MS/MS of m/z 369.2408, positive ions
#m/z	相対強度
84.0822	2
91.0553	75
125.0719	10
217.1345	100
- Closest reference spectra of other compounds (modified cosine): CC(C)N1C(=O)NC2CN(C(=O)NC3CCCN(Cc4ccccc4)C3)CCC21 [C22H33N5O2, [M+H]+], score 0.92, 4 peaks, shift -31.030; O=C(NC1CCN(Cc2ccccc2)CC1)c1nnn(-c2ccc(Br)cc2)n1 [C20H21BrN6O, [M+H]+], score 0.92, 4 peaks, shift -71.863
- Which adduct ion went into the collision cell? [M+H]+
- Deduce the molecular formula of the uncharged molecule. C20H28N6O
- Precursor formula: C20H29N6O+
- Note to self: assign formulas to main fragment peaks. 217.1345 C13H17N2O+, 125.0719 C6H9N2O+, 91.0553 C7H7+
- Precursor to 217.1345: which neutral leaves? C7H12N4
- What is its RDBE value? 10
- Report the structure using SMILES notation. O=C(NCC1CCN(Cc2ccccc2)C1)N1CCCC(n2cncn2)C1
- Instrument: Bruker timsTOF Pro 2
- Collision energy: 40 eV
- Collision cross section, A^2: 183.1
